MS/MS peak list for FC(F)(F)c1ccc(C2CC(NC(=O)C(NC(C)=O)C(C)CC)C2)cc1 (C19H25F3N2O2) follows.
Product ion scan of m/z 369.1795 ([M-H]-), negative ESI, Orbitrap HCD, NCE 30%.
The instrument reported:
m/z (Th)     Intensity
327.1686     100
155.1184     45
369.1791     19
197.1288     16
129.1028     15
171.1133     15
154.0867     7
153.1027     3
